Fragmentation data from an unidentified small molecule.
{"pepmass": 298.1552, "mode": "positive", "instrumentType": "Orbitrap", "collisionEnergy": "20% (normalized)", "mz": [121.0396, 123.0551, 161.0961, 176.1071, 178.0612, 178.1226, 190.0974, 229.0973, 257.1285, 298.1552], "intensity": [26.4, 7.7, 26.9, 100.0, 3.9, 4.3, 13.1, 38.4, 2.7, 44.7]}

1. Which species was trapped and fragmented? [M+H]+
2. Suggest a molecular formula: C17H19N3O2
3. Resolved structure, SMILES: COc1ccc(C2CCCN2C(=O)c2cncnc2C)cc1
